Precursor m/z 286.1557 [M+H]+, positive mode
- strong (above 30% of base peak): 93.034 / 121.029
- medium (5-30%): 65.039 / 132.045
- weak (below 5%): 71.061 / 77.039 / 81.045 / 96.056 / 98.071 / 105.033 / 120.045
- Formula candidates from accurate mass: C16H19N3O2 (+2.4 ppm), C14H24NO3P (-3.4 ppm), C12H25ClFNO3 (-8.0 ppm); 20 CHNOPSFCl formulas within 10 ppm
- What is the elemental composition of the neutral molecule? C16H19N3O2
- Identify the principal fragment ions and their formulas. 121.029 C7H5O2+, 93.034 C6H5O+, 65.039 C5H5+
- Suggested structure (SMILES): Cn1cc(NC(=O)c2ccc(OC3CCCC3)cc2)cn1
- What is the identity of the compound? 4-(cyclopentyloxy)-N-(1-methyl-1H-pyrazol-4-yl)benzamide
- Instrument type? Bruker timsTOF Pro 2
- CE: 60 eV
- Collision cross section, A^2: 182.0
